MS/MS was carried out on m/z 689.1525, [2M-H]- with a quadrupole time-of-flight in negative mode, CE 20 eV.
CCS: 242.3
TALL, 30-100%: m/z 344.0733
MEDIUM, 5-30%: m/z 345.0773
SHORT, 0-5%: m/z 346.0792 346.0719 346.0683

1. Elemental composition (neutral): C15H20ClNO4S
2. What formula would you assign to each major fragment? 344.0733 C15H19ClNO4S-
